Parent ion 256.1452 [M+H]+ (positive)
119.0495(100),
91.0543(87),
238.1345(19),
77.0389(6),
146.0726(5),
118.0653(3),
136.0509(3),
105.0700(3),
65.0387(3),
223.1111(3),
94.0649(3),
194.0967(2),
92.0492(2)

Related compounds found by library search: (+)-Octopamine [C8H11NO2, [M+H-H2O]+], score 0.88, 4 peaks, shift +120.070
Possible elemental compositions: C15H17N3O (+3.0 ppm), C14H22ClNO (-4.2 ppm), C11H23ClFNO2 (-8.7 ppm); 11 CHNOPSFCl formulas within 10 ppm
What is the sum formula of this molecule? C15H17N3O
Marker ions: 77.0389 = phenyl
Structural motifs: amide; benzene ring; pyrazole
Give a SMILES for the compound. C1CC1c1n[nH]c(NC(=O)c2ccc(C)cc2)c1C
MS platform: Bruker timsTOF Pro 2
Collision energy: 40 eV
Collision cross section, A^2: 163.6
